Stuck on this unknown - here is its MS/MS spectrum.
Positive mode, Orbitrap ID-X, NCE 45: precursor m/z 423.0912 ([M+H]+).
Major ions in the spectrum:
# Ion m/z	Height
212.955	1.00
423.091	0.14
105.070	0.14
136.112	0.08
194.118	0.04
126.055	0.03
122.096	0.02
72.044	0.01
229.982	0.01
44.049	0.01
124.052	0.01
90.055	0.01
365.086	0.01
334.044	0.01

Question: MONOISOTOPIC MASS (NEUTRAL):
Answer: 422.0841
Question: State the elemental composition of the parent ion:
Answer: C19H24BrN2O4+
Question: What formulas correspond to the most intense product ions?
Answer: 212.955 C8H6BrO2+; 194.118 C11H16NO2+; 136.112 C9H14N+; 126.055 C6H8NO2+; 105.070 C8H9+
Question: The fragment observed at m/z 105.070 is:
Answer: C8H9+
Question: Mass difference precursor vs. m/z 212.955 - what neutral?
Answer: C11H18N2O2
Question: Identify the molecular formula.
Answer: C19H23BrN2O4
Question: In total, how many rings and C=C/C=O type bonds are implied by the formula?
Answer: 9
Question: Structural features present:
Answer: amide, lactam, methoxy, benzene ring, piperidine, morpholine, pyrrolidine
Question: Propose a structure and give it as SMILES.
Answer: COc1ccc(Br)c(C(=O)N2C3CCC2CC2(C3)CN(C)C(=O)CO2)c1
